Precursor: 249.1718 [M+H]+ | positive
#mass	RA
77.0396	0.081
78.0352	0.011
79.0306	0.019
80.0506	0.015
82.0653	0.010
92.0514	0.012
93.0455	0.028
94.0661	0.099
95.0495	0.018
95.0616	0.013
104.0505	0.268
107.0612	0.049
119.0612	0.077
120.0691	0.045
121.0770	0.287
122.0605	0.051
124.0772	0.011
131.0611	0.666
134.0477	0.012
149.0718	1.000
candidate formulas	C10H21FN4O2 (-1.3 ppm), C13H20N4O (+3.3 ppm), C11H25N2O2P (-3.4 ppm); 6 CHNOPSFCl formulas within 10 ppm
formula	C13H20N4O
smiles	n1cnc(C(C)C)c(C(=O)N(C)C2CCNC2)c1
instrument	Bruker timsTOF Pro 2
collision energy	40 eV
ccs	163.6
